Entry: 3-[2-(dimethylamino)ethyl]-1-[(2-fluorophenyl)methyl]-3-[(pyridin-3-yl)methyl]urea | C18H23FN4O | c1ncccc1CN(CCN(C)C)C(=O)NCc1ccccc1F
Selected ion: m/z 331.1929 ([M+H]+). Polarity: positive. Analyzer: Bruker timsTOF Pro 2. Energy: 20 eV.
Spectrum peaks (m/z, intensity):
72.0808:13[C4H10N+] 135.0923:10 180.1504:100 286.1354:32[C16H17FN3O+] 331.1932:10[C18H24FN4O+]
